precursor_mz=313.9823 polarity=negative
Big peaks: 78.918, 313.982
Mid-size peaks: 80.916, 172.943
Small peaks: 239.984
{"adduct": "[M-H]-", "formula": "C12H11BrFNO3", "fragments": "239.984 C10H8BrFN-; 78.918 Br-", "smiles": "OC(=O)CN(C(=O)c1cc(F)ccc1Br)C1CC1", "instrument": "Bruker timsTOF Pro 2", "collision_energy": "20 eV", "ccs": "224.6"}
